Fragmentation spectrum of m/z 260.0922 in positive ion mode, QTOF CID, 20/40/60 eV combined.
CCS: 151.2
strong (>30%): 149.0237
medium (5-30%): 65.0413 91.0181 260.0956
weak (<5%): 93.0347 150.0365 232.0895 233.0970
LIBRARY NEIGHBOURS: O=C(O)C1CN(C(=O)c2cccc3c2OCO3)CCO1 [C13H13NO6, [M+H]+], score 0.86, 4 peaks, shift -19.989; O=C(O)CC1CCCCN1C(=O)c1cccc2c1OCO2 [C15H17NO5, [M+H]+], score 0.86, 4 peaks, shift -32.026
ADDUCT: [M+H-H2O]+
NEUTRAL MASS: 277.0950
FORMULA: C14H15NO5
FRAGMENTS: 149.0237 C8H5O3+, 91.0181 C6H3O+
SMILES: O=C(O)C1CCCN(C(=O)c2cccc3c2OCO3)C1
